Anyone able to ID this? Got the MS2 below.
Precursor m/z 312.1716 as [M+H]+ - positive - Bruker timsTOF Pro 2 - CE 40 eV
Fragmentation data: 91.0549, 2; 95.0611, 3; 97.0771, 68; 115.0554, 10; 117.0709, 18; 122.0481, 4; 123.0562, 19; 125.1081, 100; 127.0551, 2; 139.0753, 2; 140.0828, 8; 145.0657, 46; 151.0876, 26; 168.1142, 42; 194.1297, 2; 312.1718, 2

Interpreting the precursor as [M+H]+ gives M = 312.1716 - 1.0073, i.e. 311.1643 Da.
At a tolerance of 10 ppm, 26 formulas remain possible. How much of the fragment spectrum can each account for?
C15H22FN3O3 -0.6 ppm, 99%
C18H21N3O2 +3.0 ppm, 100%
C15H25N3O2S -7.8 ppm, 99%
C11H18FN9O +8.0 ppm, 100%
Tied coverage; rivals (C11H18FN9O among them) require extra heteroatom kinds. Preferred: C18H21N3O2, +3.0 ppm, RDBE 10.
Fragment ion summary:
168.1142 C8H14N3O+, loss of C10H8O
151.0876 C8H11N2O+, loss of C10H11NO
145.0657 C10H9O+, loss of C8H13N3O
125.1081 C7H13N2+, loss of C11H9NO2
97.0771 C5H9N2+, loss of C13H13NO2
Answer: C18H21N3O2, CCn1nc(C)c(C(=O)NC(C)c2cc3ccccc3o2)c1C
